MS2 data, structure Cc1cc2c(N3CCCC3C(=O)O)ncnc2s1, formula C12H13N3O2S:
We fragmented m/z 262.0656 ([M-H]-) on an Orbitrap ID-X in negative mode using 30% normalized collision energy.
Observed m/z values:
# Weak
163.0332 [C8H7N2S-] / 262.0644 [C12H12N3O2S-]
# Strong
149.0173 [C7H5N2S-] / 190.0438 [C9H8N3S-] / 218.0750 [C11H12N3S-]
